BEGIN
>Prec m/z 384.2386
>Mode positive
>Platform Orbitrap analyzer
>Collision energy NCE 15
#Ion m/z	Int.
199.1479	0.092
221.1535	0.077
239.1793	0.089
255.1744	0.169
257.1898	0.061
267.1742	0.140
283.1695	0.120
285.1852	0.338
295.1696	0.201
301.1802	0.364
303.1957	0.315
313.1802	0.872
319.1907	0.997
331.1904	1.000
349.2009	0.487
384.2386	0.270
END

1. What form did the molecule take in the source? [M+NH4]+
2. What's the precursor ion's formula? C20H34NO6+
3. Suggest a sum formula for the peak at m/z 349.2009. C20H29O5+
4. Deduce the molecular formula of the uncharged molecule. C20H30O6
5. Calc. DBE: 6
6. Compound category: Furanones
7. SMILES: CC1CCC2(C)C(CC(O)C(O)C23CO3)C1(C)CCC1=CC(O)OC1=O
